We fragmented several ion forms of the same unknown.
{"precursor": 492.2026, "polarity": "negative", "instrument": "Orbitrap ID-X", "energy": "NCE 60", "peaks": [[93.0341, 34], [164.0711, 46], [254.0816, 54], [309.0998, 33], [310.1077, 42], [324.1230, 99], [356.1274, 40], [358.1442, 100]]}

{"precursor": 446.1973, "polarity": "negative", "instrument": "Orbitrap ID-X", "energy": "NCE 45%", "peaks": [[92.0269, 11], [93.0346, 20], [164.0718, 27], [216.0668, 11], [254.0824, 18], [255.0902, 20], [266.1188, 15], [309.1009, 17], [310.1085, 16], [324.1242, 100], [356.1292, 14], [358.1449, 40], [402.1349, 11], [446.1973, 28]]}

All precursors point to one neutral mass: 447.2044 from 492.2026 as [M+HCOO]-; 447.2046 from 446.1973 as [M-H]-.
What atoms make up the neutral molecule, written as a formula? C27H29NO5. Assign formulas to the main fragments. from the [M+HCOO]- precursor, 358.1442 C23H20NO3-; 324.1230 C19H18NO4-; 310.1077 C18H16NO4-; 254.0816 C15H12NO3-; 164.0711 C9H10NO2-. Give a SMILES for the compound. c1(OC)ccc(C2CC(=O)C3=C(C2)NC(C)=C(C(=O)OC)C3c2ccc(OCC)cc2)cc1.
